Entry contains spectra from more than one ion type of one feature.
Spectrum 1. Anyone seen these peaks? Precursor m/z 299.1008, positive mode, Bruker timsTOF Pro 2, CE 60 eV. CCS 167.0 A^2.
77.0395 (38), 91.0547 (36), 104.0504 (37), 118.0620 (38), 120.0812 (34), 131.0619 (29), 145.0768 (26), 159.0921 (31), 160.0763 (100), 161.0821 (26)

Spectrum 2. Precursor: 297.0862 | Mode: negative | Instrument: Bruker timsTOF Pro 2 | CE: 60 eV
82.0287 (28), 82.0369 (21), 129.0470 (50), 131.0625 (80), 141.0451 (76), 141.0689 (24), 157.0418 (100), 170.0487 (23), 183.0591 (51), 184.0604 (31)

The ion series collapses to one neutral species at 298.0935 from 299.1008 as [M+H]+; 298.0935 from 297.0862 as [M-H]-.
Assigned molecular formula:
C14H13F3N2O2
For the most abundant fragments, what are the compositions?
from the [M-H]- precursor, 170.0487 C10H6N2O-, 141.0451 C9H5N2-, 82.0287 C4H4NO-
Putative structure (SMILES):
Cc1coc(-c2cc(NC(=O)CC(F)(F)F)ccc2C)n1
What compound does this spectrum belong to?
3,3,3-trifluoro-N-[4-methyl-3-(4-methyl-1,3-oxazol-2-yl)phenyl]propanamide
